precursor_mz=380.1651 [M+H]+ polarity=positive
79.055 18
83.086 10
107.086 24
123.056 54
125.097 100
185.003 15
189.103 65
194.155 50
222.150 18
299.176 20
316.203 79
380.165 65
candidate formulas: C10H25Cl2F2N9 (+0.1 ppm), C12H27F2N3O6S (-2.7 ppm), C18H25N3O4S (+3.3 ppm), C16H27F2N3OS2 (+3.9 ppm); 85 CHNOPSFCl formulas within 10 ppm
formula: C18H25N3O4S
fragments: 299.176 C18H23N2O2+; 222.150 C13H20NO2+; 194.155 C12H20NO+; 189.103 C11H13N2O+; 185.003 C6H5N2O3S+; 125.097 C8H13O+; 107.086 C8H11+; 79.055 C6H7+
smiles: CC1(C)CN(C(=O)c2ccc(S(N)(=O)=O)nc2)CC2(CC3CCC2C3)O1
instrument: Bruker timsTOF Pro 2
collision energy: 40 eV
ccs: 196.6
